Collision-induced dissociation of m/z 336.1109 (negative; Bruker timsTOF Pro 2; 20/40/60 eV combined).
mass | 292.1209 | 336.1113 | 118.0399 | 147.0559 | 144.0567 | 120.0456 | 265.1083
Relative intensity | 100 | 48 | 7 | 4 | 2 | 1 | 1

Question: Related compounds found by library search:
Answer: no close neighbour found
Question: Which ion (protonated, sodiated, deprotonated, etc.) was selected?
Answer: [M-H]-
Question: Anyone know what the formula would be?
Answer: C17H15N5O3
Question: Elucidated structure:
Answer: N#Cc1cccnc1N1CCN(C(=O)c2ccc(C(=O)O)nc2)CC1
